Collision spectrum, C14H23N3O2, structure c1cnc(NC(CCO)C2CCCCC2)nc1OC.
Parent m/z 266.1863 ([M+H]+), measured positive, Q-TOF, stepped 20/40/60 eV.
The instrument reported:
- 30-100%: 126.067 [C5H8N3O+]	266.187 [C14H24N3O2+]
- 5-30%: 79.055 [C6H7+]	81.071 [C6H9+]	95.086 [C7H11+]	109.041 [C5H5N2O+]	123.117 [C9H15+]
- 0-5%: 70.030 [C3H4NO+]	94.041 [C4H4N3+]
CCS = 164.3
